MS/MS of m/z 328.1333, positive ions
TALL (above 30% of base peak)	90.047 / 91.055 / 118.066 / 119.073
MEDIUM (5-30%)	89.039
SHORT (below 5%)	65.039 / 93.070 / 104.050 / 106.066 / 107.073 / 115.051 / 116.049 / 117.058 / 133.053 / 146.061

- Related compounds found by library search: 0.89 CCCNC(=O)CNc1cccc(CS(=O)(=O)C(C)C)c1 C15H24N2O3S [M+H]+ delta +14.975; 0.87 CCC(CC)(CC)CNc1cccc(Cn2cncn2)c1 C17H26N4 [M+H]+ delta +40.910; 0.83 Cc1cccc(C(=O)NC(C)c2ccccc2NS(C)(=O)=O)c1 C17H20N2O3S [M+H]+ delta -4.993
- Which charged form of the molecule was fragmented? [M+H]+
- Formula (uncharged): C14H21N3O4S
- Fragment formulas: 119.073 C8H9N+, 118.066 C8H8N+, 91.055 C7H7+, 90.047 C7H6+, 89.039 C7H5+
- Which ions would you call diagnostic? 91.055 = benzyl/tropylium
- Proposed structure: CNC(=O)NC(=O)CNc1cccc(CS(=O)(=O)C(C)C)c1
- What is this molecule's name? 3-methyl-1-[2-({3-[(propane-2-sulfonyl)methyl]phenyl}amino)acetyl]urea
- Instrument: Bruker timsTOF Pro 2
- CE: 60 eV
- CCS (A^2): 166.3
